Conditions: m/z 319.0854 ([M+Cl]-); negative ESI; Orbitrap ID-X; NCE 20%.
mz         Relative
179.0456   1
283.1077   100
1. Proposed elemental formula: C16H16N2O3
2. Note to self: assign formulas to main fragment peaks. 283.1077 C16H15N2O3-
3. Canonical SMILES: O=C(NO)c1cccc(C(=O)NCCc2ccccc2)c1
